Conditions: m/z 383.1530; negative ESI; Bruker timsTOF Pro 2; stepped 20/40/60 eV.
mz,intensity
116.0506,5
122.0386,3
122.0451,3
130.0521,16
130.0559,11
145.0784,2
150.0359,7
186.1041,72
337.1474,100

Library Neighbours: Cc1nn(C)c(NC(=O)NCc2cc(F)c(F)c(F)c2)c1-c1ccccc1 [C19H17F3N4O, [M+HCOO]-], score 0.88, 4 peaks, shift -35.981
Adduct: [M+HCOO]-
Formula: C19H19FN4O
Fragments: 337.1474 C19H18FN4O-, 186.1041 C11H12N3-, 150.0359 C8H5FNO-, 116.0506 C8H6N-
Smiles: Cc1nn(-c2ccccc2)c(C)c1NC(=O)NCc1ccc(F)cc1
